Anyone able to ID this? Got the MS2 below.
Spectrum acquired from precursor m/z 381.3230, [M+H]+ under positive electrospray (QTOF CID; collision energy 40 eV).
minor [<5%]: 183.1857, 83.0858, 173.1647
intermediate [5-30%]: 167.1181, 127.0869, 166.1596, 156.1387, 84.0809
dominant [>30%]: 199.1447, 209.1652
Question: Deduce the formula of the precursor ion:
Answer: C21H41N4O2+
Question: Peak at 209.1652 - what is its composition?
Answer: C12H21N2O+
Question: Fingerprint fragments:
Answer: 84.0809 = tetrahydropyridinium (piperidine type)
Question: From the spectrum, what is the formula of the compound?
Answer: C21H40N4O2
Question: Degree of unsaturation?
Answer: 4
Question: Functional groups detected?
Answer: methoxy, tertiary amine, urea, piperidine
Question: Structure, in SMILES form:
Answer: COCCN1CCC(CNC(=O)NC2CCN(C3CCCCC3)CC2)CC1
Question: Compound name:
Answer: 1-(1-cyclohexylpiperidin-4-yl)-3-{[1-(2-methoxyethyl)piperidin-4-yl]methyl}urea
